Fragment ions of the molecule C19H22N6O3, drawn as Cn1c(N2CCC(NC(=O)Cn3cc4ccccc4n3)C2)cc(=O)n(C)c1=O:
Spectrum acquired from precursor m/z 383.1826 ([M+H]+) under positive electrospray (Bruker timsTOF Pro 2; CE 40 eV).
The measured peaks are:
82.030[6] [C4H4NO+]
131.061[35] [C8H7N2+]
141.067[4] [C6H9N2O2+]
151.087[28]
158.072[4] [C9H8N3+]
159.056[10] [C9H7N2O+]
168.078[7] [C7H10N3O2+]
176.083[5] [C9H10N3O+]
208.109[100] [C10H14N3O2+]
225.135[5] [C10H17N4O2+]
235.119[4] [C11H15N4O2+]
245.140[25] [C13H17N4O+]
251.115[14] [C11H15N4O3+]
253.130[5] [C11H17N4O3+]
271.119[8]
383.183[10] [C19H23N6O3+]
CCS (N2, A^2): 187.2
